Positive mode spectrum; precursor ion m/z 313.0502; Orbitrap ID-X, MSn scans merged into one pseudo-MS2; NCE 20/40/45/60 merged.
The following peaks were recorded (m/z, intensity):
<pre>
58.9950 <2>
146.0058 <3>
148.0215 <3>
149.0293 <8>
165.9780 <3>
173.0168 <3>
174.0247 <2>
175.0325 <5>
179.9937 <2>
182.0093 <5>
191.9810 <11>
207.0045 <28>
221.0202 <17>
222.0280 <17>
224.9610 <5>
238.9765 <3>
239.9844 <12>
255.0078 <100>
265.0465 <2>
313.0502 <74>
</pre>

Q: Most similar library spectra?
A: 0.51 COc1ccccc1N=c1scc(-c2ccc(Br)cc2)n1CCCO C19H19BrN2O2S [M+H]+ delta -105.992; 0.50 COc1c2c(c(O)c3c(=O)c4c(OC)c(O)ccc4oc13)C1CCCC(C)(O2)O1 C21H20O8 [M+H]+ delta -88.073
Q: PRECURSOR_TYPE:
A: [M+H]+
Q: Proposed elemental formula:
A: C13H16N2OS3
Q: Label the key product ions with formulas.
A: 255.0078 C10H11N2S3+; 239.9844 C9H8N2S3+; 224.9610 C8H5N2S3+; 222.0280 C10H10N2S2+; 221.0202 C10H9N2S2+; 207.0045 C9H7N2S2+; 191.9810 C8H4N2S2+
Q: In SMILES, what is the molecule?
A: CSc1nc(SC)c2c3c(sc2n1)COC(C)(C)C3
